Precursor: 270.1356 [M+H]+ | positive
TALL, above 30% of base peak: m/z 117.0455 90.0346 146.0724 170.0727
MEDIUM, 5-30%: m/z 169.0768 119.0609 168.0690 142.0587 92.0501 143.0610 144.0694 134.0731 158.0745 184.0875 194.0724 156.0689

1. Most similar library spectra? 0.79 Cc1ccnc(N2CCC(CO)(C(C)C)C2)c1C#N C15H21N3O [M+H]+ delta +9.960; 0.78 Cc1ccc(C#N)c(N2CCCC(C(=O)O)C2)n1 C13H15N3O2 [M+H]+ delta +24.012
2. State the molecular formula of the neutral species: C14H15N5O
3. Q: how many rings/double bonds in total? 10
4. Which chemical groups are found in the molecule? nitrile, pyridine, pyrrolidine
5. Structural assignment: Cc1noc(C2CCN(c3nccc(C)c3C#N)C2)n1
6. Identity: 4-methyl-2-[3-(3-methyl-1,2,4-oxadiazol-5-yl)pyrrolidin-1-yl]pyridine-3-carbonitrile
7. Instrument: Bruker timsTOF Pro 2
8. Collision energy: 60 eV
9. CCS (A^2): 161.8
